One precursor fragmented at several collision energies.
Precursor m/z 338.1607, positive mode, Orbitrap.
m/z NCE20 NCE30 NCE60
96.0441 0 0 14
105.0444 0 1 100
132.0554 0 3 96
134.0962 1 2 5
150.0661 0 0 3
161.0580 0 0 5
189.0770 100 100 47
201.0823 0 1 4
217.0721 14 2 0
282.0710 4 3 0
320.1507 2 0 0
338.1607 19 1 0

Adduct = [M+H]+
Fragments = 217.0721 C10H9N4O2+, 189.0770 C9H9N4O+
Formula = C18H19N5O2
Smiles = Cc1cccc(NC(=O)Cn2nc(-c3ccccn3)n(C)c2=O)c1C
